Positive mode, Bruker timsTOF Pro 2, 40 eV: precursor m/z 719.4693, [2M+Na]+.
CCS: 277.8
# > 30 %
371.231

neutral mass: 348.2413
formula: C20H32N2O3
